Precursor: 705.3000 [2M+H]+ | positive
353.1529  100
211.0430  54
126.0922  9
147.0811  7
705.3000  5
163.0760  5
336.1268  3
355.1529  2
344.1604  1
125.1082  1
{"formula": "C17H24N2O4S", "fragments": "353.1529 C17H25N2O4S+; 211.0430 C10H11O3S+; 147.0811 C10H11O+; 126.0922 C7H12NO+", "smiles": "CC1(C)Cc2cc(S(=O)(=O)NC3CCC(=O)NC3(C)C)ccc2O1", "name": "N-(2,2-dimethyl-6-oxopiperidin-3-yl)-2,2-dimethyl-2,3-dihydro-1-benzofuran-5-sulfonamide", "instrument": "Bruker timsTOF Pro 2", "collision_energy": "20/40/60 eV combined", "ccs": "263.6"}
